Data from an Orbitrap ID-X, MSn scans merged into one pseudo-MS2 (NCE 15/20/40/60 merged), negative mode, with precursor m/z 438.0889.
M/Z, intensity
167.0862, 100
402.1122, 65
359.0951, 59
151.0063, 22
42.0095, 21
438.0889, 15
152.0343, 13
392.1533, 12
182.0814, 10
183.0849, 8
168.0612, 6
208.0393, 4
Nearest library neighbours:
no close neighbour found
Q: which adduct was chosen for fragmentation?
[M+Cl]-
Proposed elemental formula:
C22H18ClN5O
Can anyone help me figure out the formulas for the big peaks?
402.1122 C22H17ClN5O-; 208.0393 C8H7ClN5-; 167.0862 C13H11-
Name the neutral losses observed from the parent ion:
ClH (hydrogen chloride) to 402.1122
Structure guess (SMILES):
O=C(NCc1nnnn1-c1ccc(Cl)cc1)C(c1ccccc1)c1ccccc1
